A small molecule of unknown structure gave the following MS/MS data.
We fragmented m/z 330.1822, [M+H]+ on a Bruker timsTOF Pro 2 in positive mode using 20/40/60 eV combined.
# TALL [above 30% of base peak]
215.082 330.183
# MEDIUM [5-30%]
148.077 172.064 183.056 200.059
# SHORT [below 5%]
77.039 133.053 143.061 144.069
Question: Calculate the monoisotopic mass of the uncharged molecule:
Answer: 329.1739
Question: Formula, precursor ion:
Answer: C18H24N3O3+
Question: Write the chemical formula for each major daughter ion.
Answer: 215.082 C12H11N2O2+; 200.059 C11H8N2O2+; 183.056 C11H7N2O+; 172.064 C10H8N2O+; 143.061 C9H7N2+
Question: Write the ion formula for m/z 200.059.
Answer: C11H8N2O2+
Question: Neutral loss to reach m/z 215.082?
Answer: C6H13NO
Question: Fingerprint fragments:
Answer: 77.039 = phenyl
Question: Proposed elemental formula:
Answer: C18H23N3O3
Question: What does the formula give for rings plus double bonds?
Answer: 9
Question: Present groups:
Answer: amide, methoxy, benzene ring, morpholine, pyrazole
Question: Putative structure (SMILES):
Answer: COc1ccccc1-n1ncc(C(=O)N2CC(C)OC(C)C2)c1C
